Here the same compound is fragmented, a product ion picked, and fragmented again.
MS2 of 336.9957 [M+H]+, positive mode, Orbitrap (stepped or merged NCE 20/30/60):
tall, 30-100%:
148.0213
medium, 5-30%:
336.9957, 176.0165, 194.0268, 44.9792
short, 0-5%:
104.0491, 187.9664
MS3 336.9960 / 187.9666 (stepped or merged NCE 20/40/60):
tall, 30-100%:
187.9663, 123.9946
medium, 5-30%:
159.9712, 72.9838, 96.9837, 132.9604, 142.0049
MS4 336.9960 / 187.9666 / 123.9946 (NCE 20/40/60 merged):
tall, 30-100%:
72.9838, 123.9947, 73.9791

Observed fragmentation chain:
C15H11Cl2N2OS+, minus C8H7NS gives C7H4Cl2NO+, minus CHClO gives C6H3ClN+
Q: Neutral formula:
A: C15H10Cl2N2OS
Q: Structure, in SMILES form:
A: O=C(Cc1nc2ccccc2s1)Nc1c(Cl)cccc1Cl
